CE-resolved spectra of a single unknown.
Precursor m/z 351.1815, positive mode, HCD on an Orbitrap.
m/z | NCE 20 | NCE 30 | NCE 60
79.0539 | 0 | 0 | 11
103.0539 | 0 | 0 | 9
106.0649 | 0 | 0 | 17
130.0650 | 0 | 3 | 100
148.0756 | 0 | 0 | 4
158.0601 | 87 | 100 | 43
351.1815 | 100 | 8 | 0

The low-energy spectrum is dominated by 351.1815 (C20H23N4O2+), the high-energy spectrum by 130.0650 (C9H8N+).
Question: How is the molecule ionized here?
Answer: [M+H]+
Question: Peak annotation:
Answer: 158.0601 C10H8NO+, 130.0650 C9H8N+
Question: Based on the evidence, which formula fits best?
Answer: C20H22N4O2
Question: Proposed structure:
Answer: Cc1cc2ccc(C(=O)NCc3cccc(N4CCOCC4)n3)cn2c1
